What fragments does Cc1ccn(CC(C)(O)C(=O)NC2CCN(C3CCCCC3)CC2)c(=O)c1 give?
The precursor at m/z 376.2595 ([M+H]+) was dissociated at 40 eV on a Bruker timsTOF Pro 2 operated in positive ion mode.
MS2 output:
- intense (> 30 %): 166.0868 [C9H12NO2+]
- moderate (5–30 %): 194.0816 [C10H12NO3+]	166.1601 [C11H20N+]	376.2600 [C21H34N3O3+]	176.0710 [C10H10NO2+]
- faint (≤ 5 %): 84.0815 [C5H10N+]	110.0606 [C6H8NO+]
CCS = 190.6
